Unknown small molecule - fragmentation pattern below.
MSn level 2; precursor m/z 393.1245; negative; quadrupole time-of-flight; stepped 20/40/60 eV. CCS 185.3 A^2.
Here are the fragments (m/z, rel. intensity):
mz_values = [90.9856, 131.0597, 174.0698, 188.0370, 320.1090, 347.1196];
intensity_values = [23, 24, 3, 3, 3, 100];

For [M+HCOO]- the neutral molecule weighs 393.1245 - 44.9982 = 348.1263.
Within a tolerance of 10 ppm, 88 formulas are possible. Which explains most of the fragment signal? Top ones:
C16H17F5N2O +0.6 ppm, 100%
C14H14F2N8O +1.2 ppm, 100%
C16H20N4O3S +2.0 ppm, 100%
C11H15F3N8O2 -2.0 ppm, 100%
C14H22F2N4S2 +2.6 ppm, 100%
Although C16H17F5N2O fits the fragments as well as C16H20N4O3S does, the formula is C16H20N4O3S (+2.0 ppm, RDBE 9).
Given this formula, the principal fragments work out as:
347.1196 C16H19N4O3S-, loss of formic acid from the adduct (CH2O2)
320.1090 C15H18N3O3S-, loss of C2H3NO2
90.9856 C2H3O2S-, loss of C15H18N4O3
Correct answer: Cc1ccc(-n2cnnc2)c(C(=O)N2CCC(C)S(=O)(=O)CC2)c1 with formula C16H20N4O3S
